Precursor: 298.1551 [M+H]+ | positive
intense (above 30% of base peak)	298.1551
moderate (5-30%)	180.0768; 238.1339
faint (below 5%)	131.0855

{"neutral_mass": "297.1477", "candidate_formulas": "C17H19N3O2 (+0.3 ppm), C9H21ClFN7O (-0.6 ppm), C10H19N9S (-2.0 ppm), C12H19F4N3O (+4.7 ppm); 11 CHNOPSFCl formulas within 5 ppm", "formula": "C17H19N3O2", "precursor_ion": "C17H20N3O2+", "fragments": "238.1339 C15H16N3+; 180.0768 C8H10N3O2+; 131.0855 C10H11+", "rdbe": "10", "smiles": "COC(=O)c1cc(C)nc(N2CCC(c3ccccc3)C2)n1", "instrument": "Orbitrap ID-X", "collision_energy": "20% (normalized)"}
